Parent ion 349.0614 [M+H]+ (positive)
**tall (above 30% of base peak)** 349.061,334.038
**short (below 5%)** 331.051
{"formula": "C16H14Cl2N4O", "fragments": "334.038 C15H12Cl2N4O+", "neutral_losses": "CH3 (a methyl radical) to 334.038", "smiles": "CN(C)c1ccc(NC(=O)c2cn3cc(Cl)cc(Cl)c3n2)cc1", "instrument": "Orbitrap ID-X", "collision_energy": "20% (normalized)"}
